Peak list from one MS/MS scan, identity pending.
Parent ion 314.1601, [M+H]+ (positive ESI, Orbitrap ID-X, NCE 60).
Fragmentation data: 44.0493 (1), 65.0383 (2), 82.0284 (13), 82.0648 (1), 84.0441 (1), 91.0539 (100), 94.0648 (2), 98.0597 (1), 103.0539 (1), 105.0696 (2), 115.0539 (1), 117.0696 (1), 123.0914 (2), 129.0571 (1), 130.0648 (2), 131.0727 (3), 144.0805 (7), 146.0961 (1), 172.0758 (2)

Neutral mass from [M+H]+: 314.1601 - 1.0073 = 313.1528 Da.
13 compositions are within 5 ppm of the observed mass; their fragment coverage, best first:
C16H19N5O2 -3.4 ppm, 100%
C11H20ClN9 -0.6 ppm, 90%
C15H23NO6 +0.9 ppm, 89%
C16H27NOS2 -1.9 ppm, 89%
Note: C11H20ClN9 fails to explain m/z 82.0284, but C16H19N5O2 accounts for it as C4H4NO+.
Top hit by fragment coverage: C16H19N5O2 [-3.4 ppm, RDBE 10]
With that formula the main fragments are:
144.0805 C10H10N+, loss of C6H10N4O2
91.0539 C7H7+, loss of C9H13N5O2; benzyl/tropylium
82.0284 C4H4NO+, loss of C12H16N4O
Product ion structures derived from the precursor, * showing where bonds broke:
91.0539 *Cc1ccccc1
82.0284 *C1CC(=O)N(*)C1
Compound: Cn1cc(C(=O)NCC2CC(=O)N(Cc3ccccc3)C2)nn1; Formula: C16H19N5O2
